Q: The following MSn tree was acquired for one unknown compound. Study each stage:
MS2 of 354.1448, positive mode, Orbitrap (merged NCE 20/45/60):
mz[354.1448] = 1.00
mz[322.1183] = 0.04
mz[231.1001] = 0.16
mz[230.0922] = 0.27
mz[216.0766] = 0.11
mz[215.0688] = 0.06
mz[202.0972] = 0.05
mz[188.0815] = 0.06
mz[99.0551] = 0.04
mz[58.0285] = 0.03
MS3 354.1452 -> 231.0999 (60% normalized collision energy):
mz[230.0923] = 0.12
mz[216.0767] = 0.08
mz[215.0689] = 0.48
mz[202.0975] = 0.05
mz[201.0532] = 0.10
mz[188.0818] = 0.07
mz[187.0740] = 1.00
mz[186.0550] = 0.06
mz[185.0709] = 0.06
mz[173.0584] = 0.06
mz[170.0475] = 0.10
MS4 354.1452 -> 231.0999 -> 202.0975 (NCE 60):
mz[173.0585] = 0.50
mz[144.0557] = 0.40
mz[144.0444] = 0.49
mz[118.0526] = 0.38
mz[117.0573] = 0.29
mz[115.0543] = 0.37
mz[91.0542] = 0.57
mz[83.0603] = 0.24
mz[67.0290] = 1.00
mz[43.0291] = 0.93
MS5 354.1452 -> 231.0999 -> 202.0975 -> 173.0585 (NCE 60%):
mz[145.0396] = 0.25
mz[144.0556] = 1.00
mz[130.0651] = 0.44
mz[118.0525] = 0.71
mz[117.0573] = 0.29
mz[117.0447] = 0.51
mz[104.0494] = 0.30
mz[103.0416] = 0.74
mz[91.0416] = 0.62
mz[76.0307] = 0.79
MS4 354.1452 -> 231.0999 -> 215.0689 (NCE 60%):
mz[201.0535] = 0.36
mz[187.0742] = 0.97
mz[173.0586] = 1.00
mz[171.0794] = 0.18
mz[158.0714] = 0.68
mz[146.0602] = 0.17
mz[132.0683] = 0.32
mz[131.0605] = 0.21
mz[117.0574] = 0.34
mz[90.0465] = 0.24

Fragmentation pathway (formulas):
C19H20N3O4+ -(C7H7O2)-> C12H13N3O2+ -(CHO)-> C11H12N3O+ -(C2H5)-> C9H7N3O+
C19H20N3O4+ -(C7H7O2)-> C12H13N3O2+ -(CH4)-> C11H9N3O2+
ADDUCT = [M+H]+
FORMULA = C19H19N3O4
SMILES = COc1cccc(Oc2c(C)nc(N)nc2-c2ccc(OC)cc2O)c1
